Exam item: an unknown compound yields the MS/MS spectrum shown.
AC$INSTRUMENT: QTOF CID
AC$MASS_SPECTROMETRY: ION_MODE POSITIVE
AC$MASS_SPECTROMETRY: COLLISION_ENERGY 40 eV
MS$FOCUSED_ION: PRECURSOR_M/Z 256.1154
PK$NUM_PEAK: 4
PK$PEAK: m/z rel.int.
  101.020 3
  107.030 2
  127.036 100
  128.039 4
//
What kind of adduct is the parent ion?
[M+H]+
MolecularFormula:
C13H15F2NO2
Identify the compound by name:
1-[(2,4-difluorophenyl)methyl]piperidine-3-carboxylic acid
In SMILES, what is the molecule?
O=C(O)C1CCCN(Cc2ccc(F)cc2F)C1
